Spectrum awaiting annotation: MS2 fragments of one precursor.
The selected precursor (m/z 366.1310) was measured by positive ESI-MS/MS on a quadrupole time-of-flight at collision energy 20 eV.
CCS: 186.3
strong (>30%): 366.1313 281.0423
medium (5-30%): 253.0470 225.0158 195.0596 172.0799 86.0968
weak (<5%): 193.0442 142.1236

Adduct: [M+H]+
Which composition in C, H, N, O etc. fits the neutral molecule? C17H23N3O2S2
Structure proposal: Cc1sc2nc(CSC(C)C(=O)N3CCCCC3)[nH]c(=O)c2c1C
